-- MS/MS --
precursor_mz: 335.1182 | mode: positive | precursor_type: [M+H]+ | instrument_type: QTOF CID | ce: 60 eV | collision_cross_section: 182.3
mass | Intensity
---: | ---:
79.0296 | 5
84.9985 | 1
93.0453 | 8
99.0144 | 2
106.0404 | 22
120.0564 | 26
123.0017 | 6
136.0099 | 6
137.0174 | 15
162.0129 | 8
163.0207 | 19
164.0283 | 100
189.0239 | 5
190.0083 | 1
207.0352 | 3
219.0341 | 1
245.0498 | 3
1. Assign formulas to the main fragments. 189.0239 C8H5N4S+, 164.0283 C7H6N3S+, 162.0129 C7H4N3S+, 79.0296 C4H3N2+
2. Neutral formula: C15H18N4O3S
3. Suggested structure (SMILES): COC(=O)C(NC(=O)c1cnc(-c2ncccn2)s1)C(C)(C)C
